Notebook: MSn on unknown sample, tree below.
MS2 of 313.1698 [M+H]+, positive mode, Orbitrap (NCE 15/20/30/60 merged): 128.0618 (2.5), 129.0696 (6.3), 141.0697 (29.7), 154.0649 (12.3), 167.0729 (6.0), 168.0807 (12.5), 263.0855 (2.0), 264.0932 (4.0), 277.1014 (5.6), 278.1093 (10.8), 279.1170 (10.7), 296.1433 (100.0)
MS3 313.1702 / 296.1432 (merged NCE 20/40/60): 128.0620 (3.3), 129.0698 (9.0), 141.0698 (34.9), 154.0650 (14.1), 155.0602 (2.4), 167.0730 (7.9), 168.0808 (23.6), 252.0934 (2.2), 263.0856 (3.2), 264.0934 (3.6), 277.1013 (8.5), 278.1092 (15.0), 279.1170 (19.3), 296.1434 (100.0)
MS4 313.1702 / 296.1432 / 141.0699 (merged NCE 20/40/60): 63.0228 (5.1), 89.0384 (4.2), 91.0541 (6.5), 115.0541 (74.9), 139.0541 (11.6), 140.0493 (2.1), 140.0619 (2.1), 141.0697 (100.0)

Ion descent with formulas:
C22H21N2+, minus H3N gives C22H18N+, minus C11H9N gives C11H9+
Formula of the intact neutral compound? C22H20N2. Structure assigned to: (1S,2S)-1,2-di(naphthalen-2-yl)ethane-1,2-diamine. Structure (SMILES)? NC(c1ccc2ccccc2c1)C(N)c1ccc2ccccc2c1.
